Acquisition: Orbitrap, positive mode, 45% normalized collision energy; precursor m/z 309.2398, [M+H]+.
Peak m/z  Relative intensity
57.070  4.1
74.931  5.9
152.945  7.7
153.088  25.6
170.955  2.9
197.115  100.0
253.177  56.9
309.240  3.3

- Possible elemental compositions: C15H28N6O (+0.2 ppm), C17H31F3O (-0.6 ppm), C12H29FN6O2 (-3.5 ppm), C14H32N2O5 (+4.5 ppm); 5 CHNOPSFCl formulas within 5 ppm
- What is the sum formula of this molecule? C15H28N6O
- Annotated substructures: morpholine
- Please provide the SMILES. CCC(C)Nc1nc(NC(C)(C)C)nc(N2CCOCC2)n1
